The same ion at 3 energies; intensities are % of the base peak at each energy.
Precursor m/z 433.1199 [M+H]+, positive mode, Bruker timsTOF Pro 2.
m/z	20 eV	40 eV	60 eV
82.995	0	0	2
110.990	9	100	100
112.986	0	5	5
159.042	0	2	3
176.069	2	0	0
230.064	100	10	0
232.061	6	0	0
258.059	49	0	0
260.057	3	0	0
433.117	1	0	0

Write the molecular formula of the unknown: C22H19F3N2O2S. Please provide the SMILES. C(c1ccccc1)C(NC(=O)c1cccs1)C(=O)NCc1cccc(C(F)(F)F)c1.
